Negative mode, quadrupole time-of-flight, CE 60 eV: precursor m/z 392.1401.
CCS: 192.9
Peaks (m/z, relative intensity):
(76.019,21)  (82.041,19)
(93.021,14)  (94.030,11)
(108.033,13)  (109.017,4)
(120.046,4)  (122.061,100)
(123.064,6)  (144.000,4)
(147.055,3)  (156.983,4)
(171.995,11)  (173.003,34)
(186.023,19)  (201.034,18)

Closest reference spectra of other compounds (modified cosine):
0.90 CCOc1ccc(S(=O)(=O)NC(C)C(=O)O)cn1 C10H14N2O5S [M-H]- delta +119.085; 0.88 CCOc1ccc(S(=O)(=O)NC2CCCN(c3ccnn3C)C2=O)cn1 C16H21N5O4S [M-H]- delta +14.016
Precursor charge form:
[M-H]-
Formulas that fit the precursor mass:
C17H23N5O4S (+0.8 ppm), C17H23F4N3OS (-6.2 ppm), C19H27Cl2F2NO (+9.2 ppm); 118 CHNOPSFCl formulas within 10 ppm
What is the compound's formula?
C17H23N5O4S
Top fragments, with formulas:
173.003 C5H5N2O3S-, 122.061 C7H8NO-, 76.019 C5H2N-
Q: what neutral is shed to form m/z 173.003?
C12H17N3O
Double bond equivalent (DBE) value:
9
Which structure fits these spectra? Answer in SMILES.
CCOc1ccc(S(=O)(=O)NC2CCCN(c3ccnn3CC)C2=O)cn1
